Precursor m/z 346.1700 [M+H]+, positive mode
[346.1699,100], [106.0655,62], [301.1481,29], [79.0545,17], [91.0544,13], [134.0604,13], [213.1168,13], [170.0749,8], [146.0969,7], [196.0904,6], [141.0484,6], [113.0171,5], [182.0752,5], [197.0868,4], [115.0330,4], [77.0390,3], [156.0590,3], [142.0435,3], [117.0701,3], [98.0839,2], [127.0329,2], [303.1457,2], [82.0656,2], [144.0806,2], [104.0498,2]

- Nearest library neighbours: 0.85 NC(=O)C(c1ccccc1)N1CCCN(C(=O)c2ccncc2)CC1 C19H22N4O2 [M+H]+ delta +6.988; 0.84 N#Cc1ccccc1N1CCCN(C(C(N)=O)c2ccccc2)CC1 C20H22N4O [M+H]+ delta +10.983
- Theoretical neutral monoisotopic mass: 345.1623
- Formulas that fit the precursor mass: C17H23N5OS (+1.1 ppm), C16H27NO5S (+5.0 ppm), C10H28N5O4PS (+8.0 ppm), C14H24ClF4N3 (+9.4 ppm); 46 CHNOPSFCl formulas within 10 ppm
- Chemical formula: C17H23N5OS
- Suggested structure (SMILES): N1(C(C(N)=O)c2ccccc2)CCCN(c2nc(CC)ns2)CC1
- Instrument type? Bruker timsTOF Pro 2
- CE: 20/40/60 eV combined
- CCS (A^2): 173.9
